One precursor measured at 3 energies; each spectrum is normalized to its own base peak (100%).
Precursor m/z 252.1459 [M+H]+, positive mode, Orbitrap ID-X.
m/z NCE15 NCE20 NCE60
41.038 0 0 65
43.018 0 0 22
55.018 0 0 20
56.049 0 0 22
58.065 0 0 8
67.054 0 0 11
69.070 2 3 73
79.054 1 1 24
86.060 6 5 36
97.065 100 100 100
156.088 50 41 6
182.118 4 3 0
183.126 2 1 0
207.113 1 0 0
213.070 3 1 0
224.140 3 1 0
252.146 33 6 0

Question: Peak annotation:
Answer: 156.088 C5H10N5O+, 97.065 C6H9O+, 86.060 C4H8NO+, 79.054 C6H7+, 69.070 C5H9+, 67.054 C5H7+, 56.049 C3H6N+, 55.018 C3H3O+
Question: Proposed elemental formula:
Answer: C11H17N5O2
Question: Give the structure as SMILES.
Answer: CC1(C)CC1C(=O)N1CCOC(c2nn[nH]n2)C1
